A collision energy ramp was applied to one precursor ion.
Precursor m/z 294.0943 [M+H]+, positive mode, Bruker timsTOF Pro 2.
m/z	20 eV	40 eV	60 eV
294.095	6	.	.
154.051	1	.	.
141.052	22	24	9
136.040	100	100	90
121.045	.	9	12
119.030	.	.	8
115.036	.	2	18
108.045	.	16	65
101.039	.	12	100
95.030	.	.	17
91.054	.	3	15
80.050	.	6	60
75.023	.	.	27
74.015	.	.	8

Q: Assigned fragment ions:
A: 141.052 C8H7F2+; 121.045 C8H6F+; 115.036 C6H5F2+; 101.039 C8H5+; 95.030 C6H4F+; 91.054 C7H7+; 80.050 C5H6N+; 75.023 C6H3+
Q: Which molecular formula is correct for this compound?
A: C15H13F2NO3
Q: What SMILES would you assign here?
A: Cc1ccc(C(=O)OCCc2cccc(F)c2F)c(=O)[nH]1
Q: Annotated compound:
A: 2-(2,3-difluorophenyl)ethyl 6-methyl-2-oxo-1,2-dihydropyridine-3-carboxylate
